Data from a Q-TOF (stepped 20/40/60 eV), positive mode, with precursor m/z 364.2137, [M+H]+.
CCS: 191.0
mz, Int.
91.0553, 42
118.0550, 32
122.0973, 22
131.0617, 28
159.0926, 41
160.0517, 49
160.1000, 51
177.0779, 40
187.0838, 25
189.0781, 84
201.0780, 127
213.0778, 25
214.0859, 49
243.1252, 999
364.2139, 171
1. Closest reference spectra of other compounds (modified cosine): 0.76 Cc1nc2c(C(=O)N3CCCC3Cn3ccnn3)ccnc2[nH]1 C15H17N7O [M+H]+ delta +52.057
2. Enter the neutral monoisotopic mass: 363.2059
3. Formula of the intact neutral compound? C21H25N5O
4. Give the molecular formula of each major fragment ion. 243.1252 C13H15N4O+; 201.0780 C10H9N4O+; 189.0781 C9H9N4O+; 160.1000 C10H12N2+; 160.0517 C8H6N3O+
5. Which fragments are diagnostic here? 91.0553 = benzyl/tropylium
6. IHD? 12
7. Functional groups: tertiary amine; benzene ring; pyridine
8. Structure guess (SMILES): Cc1noc(-c2cccnc2NCC(C2CC2)N(C)Cc2ccccc2)n1
